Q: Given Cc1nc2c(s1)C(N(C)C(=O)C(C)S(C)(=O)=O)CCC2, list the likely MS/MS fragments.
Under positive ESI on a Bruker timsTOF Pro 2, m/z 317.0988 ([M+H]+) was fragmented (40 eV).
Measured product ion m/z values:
|MZ|intensity|Ion|
|:---|:---|:---|
|111.026|40|C6H7S+|
|126.038|44|C6H8NS+|
|140.053|60|C7H10NS+|
|152.053|155|C8H10NS+|
|153.061|98|C8H11NS+|
|163.100|154||
|181.080|1000|C9H13N2S+|
|183.075|56||
Collision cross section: 169.1
